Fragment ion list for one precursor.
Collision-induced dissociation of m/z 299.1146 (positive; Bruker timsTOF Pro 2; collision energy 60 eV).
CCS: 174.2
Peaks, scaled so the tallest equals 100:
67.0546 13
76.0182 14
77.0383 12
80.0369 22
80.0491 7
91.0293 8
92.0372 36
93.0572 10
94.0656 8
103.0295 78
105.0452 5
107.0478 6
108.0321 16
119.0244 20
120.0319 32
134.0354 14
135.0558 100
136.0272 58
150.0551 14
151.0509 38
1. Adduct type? [M+H]+
2. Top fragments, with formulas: 134.0354 C6H4N3O+; 94.0656 C6H8N+; 93.0572 C6H7N+; 80.0491 C5H6N+; 76.0182 C5H2N+
3. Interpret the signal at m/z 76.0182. C5H2N+
4. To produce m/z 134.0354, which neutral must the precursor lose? C9H11NO2
5. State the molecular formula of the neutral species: C15H14N4O3
6. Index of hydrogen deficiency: 11
7. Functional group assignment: methoxy, pyridine
8. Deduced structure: COc1ccc(-c2noc(-c3noc4c3CCCC4)n2)cn1
